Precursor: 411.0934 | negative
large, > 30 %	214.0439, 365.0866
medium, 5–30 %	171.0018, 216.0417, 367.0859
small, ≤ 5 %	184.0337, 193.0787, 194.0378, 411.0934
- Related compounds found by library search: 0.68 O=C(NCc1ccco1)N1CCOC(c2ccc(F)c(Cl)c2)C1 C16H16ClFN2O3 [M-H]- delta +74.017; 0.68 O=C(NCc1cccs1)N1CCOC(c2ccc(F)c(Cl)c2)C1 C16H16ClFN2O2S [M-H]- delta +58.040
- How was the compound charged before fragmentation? [M+HCOO]-
- Composition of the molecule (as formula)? C18H17ClF2N2O2
- Translate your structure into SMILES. O=C(NCc1ccc(F)cc1)N1CCOC(c2ccc(F)c(Cl)c2)C1
- Give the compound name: 2-(3-chloro-4-fluorophenyl)-N-[(4-fluorophenyl)methyl]morpholine-4-carboxamide
- Instrument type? Bruker timsTOF Pro 2
- Which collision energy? 20 eV
- CCS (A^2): 193.9
